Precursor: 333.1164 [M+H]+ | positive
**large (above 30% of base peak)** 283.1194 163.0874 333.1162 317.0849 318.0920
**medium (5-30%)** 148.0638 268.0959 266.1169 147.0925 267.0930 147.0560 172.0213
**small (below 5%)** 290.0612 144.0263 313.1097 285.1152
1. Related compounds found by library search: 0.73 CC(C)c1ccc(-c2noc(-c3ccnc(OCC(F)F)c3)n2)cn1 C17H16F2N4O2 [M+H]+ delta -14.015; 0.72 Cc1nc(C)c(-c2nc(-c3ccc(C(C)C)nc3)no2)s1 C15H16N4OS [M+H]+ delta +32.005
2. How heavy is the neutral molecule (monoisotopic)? 332.1085
3. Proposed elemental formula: C16H14F2N4O2
4. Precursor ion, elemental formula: C16H15F2N4O2+
5. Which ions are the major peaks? 318.0920 C15H12F2N4O2+; 317.0849 C15H11F2N4O2+; 283.1194 C15H15N4O2+
6. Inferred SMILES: CC(C)c1ccc(-c2noc(-c3ccnc(OC(F)F)c3)n2)cn1
7. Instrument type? Bruker timsTOF Pro 2
8. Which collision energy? 40 eV
9. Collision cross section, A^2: 183.7
